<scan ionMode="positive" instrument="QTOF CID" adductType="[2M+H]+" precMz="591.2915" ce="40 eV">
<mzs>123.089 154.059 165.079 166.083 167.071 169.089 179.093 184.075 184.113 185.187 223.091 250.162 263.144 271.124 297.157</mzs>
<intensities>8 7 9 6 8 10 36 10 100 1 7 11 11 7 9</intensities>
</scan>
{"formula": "C16H17N5O", "smiles": "[nH]1c(C2CCCCN2C(=O)c2c[nH]nn2)cc2ccccc12"}
